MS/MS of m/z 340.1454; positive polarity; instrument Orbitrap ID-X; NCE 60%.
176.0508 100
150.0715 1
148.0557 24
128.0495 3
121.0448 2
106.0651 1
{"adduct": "[M+H]+", "neutral_mass": "339.1383", "candidate_formulas": "C19H18FN3O2 (-0.5 ppm), C9H16F3N9O2 (+0.6 ppm), C14H18F5N3O (+3.3 ppm), C13H24Cl2FN5 (-3.4 ppm), C12H15F2N9O (+4.0 ppm); 27 CHNOPSFCl formulas within 5 ppm", "formula": "C19H18FN3O2", "fragments": "176.0508 C10H7FNO+; 148.0557 C9H7FN+", "smiles": "Cn1cc(C(=O)NC(CC(N)=O)c2ccccc2)c2cc(F)ccc21"}
